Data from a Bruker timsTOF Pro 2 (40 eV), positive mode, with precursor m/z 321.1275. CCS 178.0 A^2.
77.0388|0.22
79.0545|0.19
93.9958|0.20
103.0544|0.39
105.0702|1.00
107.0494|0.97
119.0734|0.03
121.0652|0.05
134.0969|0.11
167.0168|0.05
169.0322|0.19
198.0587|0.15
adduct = [M+H]+
formula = C16H20N2O3S
diagnostic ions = 77.0388 = phenyl
smiles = CNS(=O)(=O)c1cccc(C(C)NCc2cccc(O)c2)c1
